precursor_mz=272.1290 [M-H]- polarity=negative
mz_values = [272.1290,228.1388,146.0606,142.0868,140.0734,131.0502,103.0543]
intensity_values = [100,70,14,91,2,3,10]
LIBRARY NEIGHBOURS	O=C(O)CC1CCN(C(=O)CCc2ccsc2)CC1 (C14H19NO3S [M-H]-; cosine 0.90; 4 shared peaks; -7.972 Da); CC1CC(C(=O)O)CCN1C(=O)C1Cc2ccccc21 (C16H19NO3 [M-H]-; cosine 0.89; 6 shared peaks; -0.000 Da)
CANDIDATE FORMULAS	C16H19NO3 (-0.8 ppm), C11H20ClN5O (+2.3 ppm), C10H20N5O2P (+3.0 ppm), C13H20FNO4 (-5.0 ppm), C8H20FN3O6 (+9.7 ppm); 16 CHNOPSFCl formulas within 10 ppm
FORMULA	C16H19NO3
PRECURSOR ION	C16H18NO3-
FRAGMENTS	228.1388 C15H18NO-; 146.0606 C9H8NO-; 142.0868 C7H12NO2-; 103.0543 C8H7-
SMILES	CC1CN(C(=O)C2Cc3ccccc32)CC1(C)C(=O)O
INSTRUMENT	Bruker timsTOF Pro 2
COLLISION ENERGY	20 eV
CCS	256.8
